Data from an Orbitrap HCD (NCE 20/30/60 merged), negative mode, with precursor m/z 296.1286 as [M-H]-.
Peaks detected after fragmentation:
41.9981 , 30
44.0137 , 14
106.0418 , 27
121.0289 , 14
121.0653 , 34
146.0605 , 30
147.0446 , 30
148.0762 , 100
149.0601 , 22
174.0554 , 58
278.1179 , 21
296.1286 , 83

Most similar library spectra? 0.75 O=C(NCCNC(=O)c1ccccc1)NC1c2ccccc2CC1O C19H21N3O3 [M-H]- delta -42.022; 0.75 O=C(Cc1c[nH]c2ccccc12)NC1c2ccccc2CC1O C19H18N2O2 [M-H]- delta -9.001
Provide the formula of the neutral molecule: C18H19NO3
Exercise: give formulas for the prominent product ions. 174.0554 C10H8NO2-; 148.0762 C9H10NO-; 146.0605 C9H8NO-; 121.0653 C8H9O-; 41.9981 CNO-
Identify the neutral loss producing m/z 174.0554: C8H10O
Calculate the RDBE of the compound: 10
Top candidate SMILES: COc1cccc(CC(=O)NC2c3ccccc3CC2O)c1
